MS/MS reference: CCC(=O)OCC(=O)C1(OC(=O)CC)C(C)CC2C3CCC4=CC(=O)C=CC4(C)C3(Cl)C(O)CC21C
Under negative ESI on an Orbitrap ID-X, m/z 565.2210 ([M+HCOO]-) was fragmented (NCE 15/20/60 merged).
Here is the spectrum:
m/z 44.998 <443> CHO2-, 73.029 <28> C3H5O2-, 80.974 <999>, 519.215 <52> C28H36ClO7-, 565.221 <21>
